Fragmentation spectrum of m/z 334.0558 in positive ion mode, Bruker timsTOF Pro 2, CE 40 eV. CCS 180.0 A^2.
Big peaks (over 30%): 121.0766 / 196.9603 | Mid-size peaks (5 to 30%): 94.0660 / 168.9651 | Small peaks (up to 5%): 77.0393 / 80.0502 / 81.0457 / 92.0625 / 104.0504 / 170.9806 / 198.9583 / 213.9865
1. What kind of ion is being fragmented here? [M+H]+
2. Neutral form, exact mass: 333.0477
3. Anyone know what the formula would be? C15H16BrN3O
4. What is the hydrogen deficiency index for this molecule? 9
5. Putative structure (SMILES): Cc1ccc(C(=O)NC2CCc3[nH]ncc3C2)cc1Br
